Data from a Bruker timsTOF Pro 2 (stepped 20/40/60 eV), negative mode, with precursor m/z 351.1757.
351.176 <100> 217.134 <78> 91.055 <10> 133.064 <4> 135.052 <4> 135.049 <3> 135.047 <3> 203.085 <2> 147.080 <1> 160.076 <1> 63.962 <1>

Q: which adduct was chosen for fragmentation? [M-H]-. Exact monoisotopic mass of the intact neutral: 352.1821. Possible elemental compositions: C15H29FN2O4S (-0.7 ppm), C18H28N2O3S (+2.6 ppm), C14H27F2N4O2P (-2.8 ppm); 46 CHNOPSFCl formulas within 10 ppm. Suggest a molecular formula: C18H28N2O3S. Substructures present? amide; sulfonamide; benzene ring; piperidine. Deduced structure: Cc1ccccc1C(=O)NC1CCN(S(=O)(=O)CC(C)(C)C)CC1.
